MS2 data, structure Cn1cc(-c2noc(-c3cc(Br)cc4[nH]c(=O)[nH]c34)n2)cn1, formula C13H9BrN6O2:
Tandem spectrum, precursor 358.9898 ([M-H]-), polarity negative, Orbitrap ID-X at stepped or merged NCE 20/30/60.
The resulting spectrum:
(78.9183 : 100) = Br-
(358.9898 : 100) = C13H8BrN6O2-
(251.9411 : 26)
(315.9839 : 25)
(279.0633 : 20) = C13H7N6O2-
(41.9981 : 13) = CNO-
(273.9494 : 11)
(251.0686 : 8) = C12H7N6O-
(129.0090 : 6) = C7HN2O-
(299.9522 : 6)
(274.9572 : 6)
(300.9609 : 5)
(252.0526 : 5) = C12H6N5O2-
(288.9727 : 4)
(208.9354 : 4) = C7H2BrN2O-
(264.0396 : 4) = C12H4N6O2-
(106.0404 : 4)
(116.0249 : 4)
(167.0353 : 2)
